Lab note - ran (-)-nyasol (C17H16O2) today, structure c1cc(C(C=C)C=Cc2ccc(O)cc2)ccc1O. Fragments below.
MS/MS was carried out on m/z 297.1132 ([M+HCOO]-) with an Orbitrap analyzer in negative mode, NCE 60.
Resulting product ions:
M/Z  Abundance  ion
44.9978  100
93.0343  38  C6H5O-
117.0341  8  C8H5O-
119.0500  8  C8H7O-
143.0500  9
157.0652  8  C11H9O-
235.0754  19
